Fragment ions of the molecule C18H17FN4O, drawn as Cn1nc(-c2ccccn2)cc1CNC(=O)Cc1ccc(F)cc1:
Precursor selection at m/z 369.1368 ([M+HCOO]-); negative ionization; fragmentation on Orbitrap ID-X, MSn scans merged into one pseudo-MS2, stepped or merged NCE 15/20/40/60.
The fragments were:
m/z 44.998:73.3% 54.035:4.1% 109.046:100.0% 154.990:2.5% 158.072:5.7% 323.131:75.4%
